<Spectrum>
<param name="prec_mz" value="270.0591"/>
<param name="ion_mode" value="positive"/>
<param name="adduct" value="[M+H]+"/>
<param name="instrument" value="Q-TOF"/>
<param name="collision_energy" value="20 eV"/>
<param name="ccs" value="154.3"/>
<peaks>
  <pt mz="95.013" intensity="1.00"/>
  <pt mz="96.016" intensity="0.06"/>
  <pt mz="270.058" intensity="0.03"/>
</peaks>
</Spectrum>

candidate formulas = C15H11NO2S (+2.9 ppm), C7H7F4N5O2 (-6.6 ppm), C8H14ClFN3O2P (+8.2 ppm); 28 CHNOPSFCl formulas within 10 ppm
formula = C15H11NO2S
fragments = 95.013 C5H3O2+
smiles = c1(-c2cccs2)ccccc1NC(=O)c1ccoc1
